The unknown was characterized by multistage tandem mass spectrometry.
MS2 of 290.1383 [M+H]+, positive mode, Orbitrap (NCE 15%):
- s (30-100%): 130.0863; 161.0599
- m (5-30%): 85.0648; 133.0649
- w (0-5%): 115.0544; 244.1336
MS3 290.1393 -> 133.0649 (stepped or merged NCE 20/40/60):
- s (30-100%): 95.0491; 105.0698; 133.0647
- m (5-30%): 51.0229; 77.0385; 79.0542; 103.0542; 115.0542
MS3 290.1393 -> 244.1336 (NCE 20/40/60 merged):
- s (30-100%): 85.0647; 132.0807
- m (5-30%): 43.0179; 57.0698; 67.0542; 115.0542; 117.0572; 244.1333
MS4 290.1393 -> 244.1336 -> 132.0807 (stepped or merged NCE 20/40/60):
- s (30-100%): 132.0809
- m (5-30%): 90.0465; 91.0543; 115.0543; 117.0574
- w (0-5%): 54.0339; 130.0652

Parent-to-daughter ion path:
C16H20NO4+ -(C7H11NO3)-> C9H9O+
C16H20NO4+ -(CH2O2)-> C15H18NO2+ -(C6H8O2)-> C9H10N+
Formula	C16H19NO4
Smiles	O=C(NC1(C(=O)O)CCc2ccccc21)C1CCCCO1
